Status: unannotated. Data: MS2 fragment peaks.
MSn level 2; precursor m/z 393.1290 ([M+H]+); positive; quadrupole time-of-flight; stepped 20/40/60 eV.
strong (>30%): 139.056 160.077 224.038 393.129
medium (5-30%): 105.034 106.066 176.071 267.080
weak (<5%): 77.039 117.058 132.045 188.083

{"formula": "C19H21FN2O4S", "smiles": "c1c(CN(C)S(=O)(=O)c2ccc(N3CCCC3=O)cc2)ccc(OC)c1F"}
